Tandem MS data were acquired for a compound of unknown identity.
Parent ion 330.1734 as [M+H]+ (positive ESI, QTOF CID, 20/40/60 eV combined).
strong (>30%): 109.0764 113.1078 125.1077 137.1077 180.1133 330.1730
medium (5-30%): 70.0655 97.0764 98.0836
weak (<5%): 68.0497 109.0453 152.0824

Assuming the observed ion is [M+H]+, M is 330.1734 - 1.0073 = 329.1661 Da.
Taking C17H20FN5O from the 33 candidates at 10 ppm (+2.8 ppm error, RDBE 10).
Interpretation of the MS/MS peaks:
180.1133 C9H14N3O+, loss of C8H7FN2
152.0824 C7H10N3O+, loss of C10H11FN2
137.1077 C8H13N2+, loss of C9H8FN3O
125.1077 C7H13N2+, loss of C10H8FN3O
109.0764 C6H9N2+, loss of C11H12FN3O
97.0764 C5H9N2+, loss of C12H12FN3O
Fragment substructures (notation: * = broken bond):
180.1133 *C(=O)NCc1c(C)nn(CC)c1C
152.0824 *C(=O)NCc1c(C)nn(*)c1C
137.1077 *Cc1c(C)nn(CC)c1C
125.1077 *c1c(C)nn(CC)c1C
Assigned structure CCn1nc(C)c(CNC(=O)NCc2cc(C#N)ccc2F)c1C; molecular formula C17H20FN5O.
